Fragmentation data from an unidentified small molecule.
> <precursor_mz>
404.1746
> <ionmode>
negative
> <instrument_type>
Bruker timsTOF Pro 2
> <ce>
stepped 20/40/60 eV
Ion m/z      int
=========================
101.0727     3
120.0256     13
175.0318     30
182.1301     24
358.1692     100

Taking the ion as [M+HCOO]-, the neutral mass is 404.1746 - 44.9982 = 359.1764 Da.
Note: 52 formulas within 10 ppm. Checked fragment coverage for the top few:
C17H29NO5S -0.7 ppm, 98%
C18H22FN5O2 +1.8 ppm, 100%
C16H27FN3O3P -2.8 ppm, 100%
C13H23ClFN9 +4.2 ppm, 100%
No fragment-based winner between C18H22FN5O2 and C13H23ClFN9; C18H22FN5O2 is assigned (+1.8 ppm, RDBE 10).
What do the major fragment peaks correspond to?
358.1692 C18H21FN5O2-, loss of formic acid from the adduct (CH2O2)
182.1301 C9H16N3O-, loss of C10H7FN2O3
175.0318 C9H4FN2O-, loss of C10H19N3O3
120.0256 C7H3FN-, loss of C12H20N4O4
101.0727 C4H9N2O-, loss of C15H14FN3O3
Give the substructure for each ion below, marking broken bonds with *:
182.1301 *N1CCC2C(C1)NC(=O)N2C(C)C
175.0318 *C(=O)NCc1ccc(C#N)c(F)c1
120.0256 *c1ccc(C#N)c(F)c1
101.0727 *NC(=O)N(*)C(C)C
Best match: CC(C)N1C(=O)NC2CN(C(=O)NCc3ccc(C#N)c(F)c3)CCC21 [C18H22FN5O2]
